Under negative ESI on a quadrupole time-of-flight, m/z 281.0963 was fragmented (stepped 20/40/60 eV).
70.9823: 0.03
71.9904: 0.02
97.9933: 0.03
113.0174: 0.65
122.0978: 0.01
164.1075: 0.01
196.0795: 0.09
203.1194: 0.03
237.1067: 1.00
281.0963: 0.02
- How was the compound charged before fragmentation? [M-H]-
- Molecular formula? C13H18N2O3S
- Product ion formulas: 237.1067 C12H17N2OS-, 113.0174 C4H5N2S-
- Precursor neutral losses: CO2 (carbon dioxide) to 237.1067
- Compound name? 2-{[(2,2,3,3-tetramethylcyclopropyl)formamido]methyl}-1,3-thiazole-4-carboxylic acid
- Candidate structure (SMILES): CC1(C)C(C(=O)NCc2nc(C(=O)O)cs2)C1(C)C
